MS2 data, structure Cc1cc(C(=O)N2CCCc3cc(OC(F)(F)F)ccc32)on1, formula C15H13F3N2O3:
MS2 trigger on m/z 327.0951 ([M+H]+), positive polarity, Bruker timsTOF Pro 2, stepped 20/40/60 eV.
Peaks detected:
327.0961 <999>(C15H14F3N2O3+) 82.0291 <450>(C4H4NO+) 202.0478 <137>(C9H7F3NO+) 216.0272 <117>(C9H5F3NO2+) 216.0640 <96>(C10H9F3NO+) 217.0708 <82>(C10H10F3NO+) 110.0240 <68>(C5H4NO2+) 116.0500 <61>(C8H6N+) 130.0656 <49>(C9H8N+) 257.0899 <47>(C12H12F3N2O+) 244.0586 <39>(C11H9F3NO2+) 131.0724 <36> 148.0759 <32>(C9H10NO+) 230.0428 <29>(C10H7F3NO2+)
